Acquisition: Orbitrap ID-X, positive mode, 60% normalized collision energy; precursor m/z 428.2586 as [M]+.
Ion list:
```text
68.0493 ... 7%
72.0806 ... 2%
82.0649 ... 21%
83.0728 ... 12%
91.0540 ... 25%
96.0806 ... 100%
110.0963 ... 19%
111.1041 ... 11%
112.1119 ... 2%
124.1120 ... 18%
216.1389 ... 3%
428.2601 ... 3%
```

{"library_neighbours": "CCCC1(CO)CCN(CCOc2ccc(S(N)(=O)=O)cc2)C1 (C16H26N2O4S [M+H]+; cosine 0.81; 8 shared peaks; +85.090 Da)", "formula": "C29H34NO2+", "smiles": "OC(c1ccccc1)(c1ccccc1)C12CC[N+](CCOCc3ccccc3)(CC1)CC2", "name": "Umeclidinium"}
